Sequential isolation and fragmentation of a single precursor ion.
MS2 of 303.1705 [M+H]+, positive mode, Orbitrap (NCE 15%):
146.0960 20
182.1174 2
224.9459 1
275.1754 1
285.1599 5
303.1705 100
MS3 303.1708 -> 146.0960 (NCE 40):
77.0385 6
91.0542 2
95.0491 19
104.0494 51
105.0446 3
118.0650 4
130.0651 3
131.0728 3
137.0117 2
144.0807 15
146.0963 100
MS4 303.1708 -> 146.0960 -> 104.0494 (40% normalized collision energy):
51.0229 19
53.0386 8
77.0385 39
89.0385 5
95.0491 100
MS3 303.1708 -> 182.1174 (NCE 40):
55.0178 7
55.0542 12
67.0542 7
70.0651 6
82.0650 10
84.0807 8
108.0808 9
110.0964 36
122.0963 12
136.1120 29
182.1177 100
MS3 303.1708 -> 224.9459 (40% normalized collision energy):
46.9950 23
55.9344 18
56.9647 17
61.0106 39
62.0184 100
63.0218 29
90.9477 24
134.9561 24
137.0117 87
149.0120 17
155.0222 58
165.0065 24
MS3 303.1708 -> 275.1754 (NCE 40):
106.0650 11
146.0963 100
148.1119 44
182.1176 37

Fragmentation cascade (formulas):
C17H23N2O3+ -(C7H11NO3)-> C10H12N+ -(C3H6)-> C7H6N+
C17H23N2O3+ -(C7H7NO)-> C10H16NO2+
C17H23N2O3+ -(CO)-> C16H23N2O2+
FORMULA: C17H22N2O3
SMILES: O=C(O)C1CCCN(C2CCCN(c3ccccc3)C2=O)C1
